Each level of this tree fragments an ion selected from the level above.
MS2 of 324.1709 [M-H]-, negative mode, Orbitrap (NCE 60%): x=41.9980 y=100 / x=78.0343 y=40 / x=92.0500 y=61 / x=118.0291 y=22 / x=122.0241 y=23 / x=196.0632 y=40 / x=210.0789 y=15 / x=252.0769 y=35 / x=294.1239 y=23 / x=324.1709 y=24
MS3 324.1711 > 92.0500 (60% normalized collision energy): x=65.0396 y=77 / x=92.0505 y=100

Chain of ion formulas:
C19H22N3O2- -(C13H16N2O2)-> C6H6N-
{"formula": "C19H23N3O2", "smiles": "CCCN(CCC)C(=O)c1ccc(NC(=O)c2ccncc2)cc1"}
